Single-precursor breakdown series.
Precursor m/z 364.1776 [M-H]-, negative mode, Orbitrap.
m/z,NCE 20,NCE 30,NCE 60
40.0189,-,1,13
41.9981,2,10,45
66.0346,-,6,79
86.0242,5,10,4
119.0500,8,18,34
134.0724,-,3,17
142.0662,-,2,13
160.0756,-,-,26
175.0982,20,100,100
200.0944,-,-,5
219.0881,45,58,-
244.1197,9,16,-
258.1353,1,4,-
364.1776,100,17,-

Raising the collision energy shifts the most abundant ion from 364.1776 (C20H22N5O2-) to 175.0982 (C9H11N4-).
Formula	C20H23N5O2
Smiles	Cc1nn(C)c(C)c1-c1cc(C(=O)N2CCOC(c3ccccc3)C2)[nH]n1
